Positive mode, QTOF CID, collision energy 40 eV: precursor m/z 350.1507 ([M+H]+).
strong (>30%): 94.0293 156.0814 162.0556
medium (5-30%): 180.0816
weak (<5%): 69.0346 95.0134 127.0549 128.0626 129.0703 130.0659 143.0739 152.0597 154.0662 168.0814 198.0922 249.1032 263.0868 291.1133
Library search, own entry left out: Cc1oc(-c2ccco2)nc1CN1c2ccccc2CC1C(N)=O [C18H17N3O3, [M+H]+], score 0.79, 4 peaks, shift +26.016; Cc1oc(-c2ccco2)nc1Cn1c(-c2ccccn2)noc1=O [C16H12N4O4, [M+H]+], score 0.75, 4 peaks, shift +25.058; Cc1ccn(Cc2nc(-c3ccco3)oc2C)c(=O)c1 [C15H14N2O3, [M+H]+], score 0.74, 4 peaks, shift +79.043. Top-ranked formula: C20H19N3O3. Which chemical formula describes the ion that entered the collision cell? C20H20N3O3+. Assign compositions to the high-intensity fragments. 162.0556 C9H8NO2+; 156.0814 C11H10N+; 94.0293 C5H4NO+. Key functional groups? amide; aniline nitrogen; benzene ring; furan; alkyne. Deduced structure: c1(-c2ccco2)nc(CN(CC(=O)NC)c2cccc(C#C)c2)c(C)o1.
